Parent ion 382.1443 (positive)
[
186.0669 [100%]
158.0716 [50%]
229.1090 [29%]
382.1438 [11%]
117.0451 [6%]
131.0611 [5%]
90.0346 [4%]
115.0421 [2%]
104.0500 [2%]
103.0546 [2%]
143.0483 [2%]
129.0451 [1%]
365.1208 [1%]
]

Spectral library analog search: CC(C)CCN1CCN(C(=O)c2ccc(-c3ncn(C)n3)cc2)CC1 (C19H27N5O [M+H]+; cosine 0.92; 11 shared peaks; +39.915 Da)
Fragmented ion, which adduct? [M+H]+
Which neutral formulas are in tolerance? C25H19NO3 (+1.4 ppm), C15H17F2N7O3 (+2.4 ppm), C20H20ClN5O (+3.6 ppm), C13H27Cl2F2N3O3 (-7.2 ppm); 108 CHNOPSFCl formulas within 10 ppm
Elemental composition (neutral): C20H20ClN5O
Main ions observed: 229.1090 C12H13N4O+, 186.0669 C10H8N3O+, 158.0716 C9H8N3+, 131.0611 C8H7N2+, 90.0346 C6H4N+
Annotated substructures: amide; secondary amine; benzene ring; piperazine; aryl chloride
Inferred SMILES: c1(-c2ccc(C(=O)N3CCNCC3c3ccccc3Cl)cc2)ncn(C)n1
Instrument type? Bruker timsTOF Pro 2
Energy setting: 20/40/60 eV combined
CCS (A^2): 192.8
